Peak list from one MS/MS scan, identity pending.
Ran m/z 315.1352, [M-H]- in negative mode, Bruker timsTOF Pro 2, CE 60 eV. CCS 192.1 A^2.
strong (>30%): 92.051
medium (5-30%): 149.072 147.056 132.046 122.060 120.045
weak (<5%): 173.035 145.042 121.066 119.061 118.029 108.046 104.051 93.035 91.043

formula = C17H20N2O4
smiles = O=C(O)CNC(=O)c1ccc(NC(=O)CC2=CCCCC2)cc1
